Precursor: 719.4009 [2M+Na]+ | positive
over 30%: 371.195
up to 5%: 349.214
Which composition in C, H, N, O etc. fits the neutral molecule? C19H28N2O4. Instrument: Bruker timsTOF Pro 2. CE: 20 eV. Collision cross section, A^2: 255.1.
